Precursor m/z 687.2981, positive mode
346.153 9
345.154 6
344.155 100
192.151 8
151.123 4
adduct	[2M+H]+
formula	C17H21N5OS
precursor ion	C34H43N10O2S2+
fragments	344.155 C17H22N5OS+; 192.151 C11H18N3+; 151.123 C9H15N2+
smiles	CC(C)c1nc2c(n1C)CCN(Cc1nc(-c3ccsc3)no1)C2
instrument	Bruker timsTOF Pro 2
collision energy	40 eV
ccs	245.9
